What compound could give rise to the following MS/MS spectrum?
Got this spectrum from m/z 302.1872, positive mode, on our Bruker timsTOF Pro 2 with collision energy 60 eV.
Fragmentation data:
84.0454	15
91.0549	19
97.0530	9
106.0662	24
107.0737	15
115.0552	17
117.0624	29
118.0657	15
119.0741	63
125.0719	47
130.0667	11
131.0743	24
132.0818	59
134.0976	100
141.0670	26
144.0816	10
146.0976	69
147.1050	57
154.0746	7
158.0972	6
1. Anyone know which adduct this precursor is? [M+H]+
2. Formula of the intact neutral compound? C17H23N3O2
3. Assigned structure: Cc1cccc(C(C)C)c1NCc1cc(=O)n(C)c(=O)n1C
4. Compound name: 1,3-dimethyl-6-({[2-methyl-6-(propan-2-yl)phenyl]amino}methyl)-1,2,3,4-tetrahydropyrimidine-2,4-dione
